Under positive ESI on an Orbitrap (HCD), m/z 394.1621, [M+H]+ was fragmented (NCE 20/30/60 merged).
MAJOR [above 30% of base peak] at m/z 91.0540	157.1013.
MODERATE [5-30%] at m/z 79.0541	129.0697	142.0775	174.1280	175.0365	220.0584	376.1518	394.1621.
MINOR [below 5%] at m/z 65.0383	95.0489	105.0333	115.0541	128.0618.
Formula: C21H22F3NO3
Smiles: O=C(Cc1ccc(OC(F)(F)F)cc1)NC1CCC(O)(c2ccccc2)CC1
